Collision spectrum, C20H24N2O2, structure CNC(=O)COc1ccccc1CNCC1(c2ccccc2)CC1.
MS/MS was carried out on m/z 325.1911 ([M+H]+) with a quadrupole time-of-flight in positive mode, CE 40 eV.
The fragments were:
178.087,19 | 150.091,14 | 147.044,8 | 135.068,3 |
131.086,66 | 129.070,12 | 121.065,21 | 116.062,12 |
115.054,4 | 109.065,7 | 107.050,100 | 103.055,63 |
93.070,4 | 91.054,62 | 79.055,2 | 77.038,7 |
72.044,23
Collision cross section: 177.5
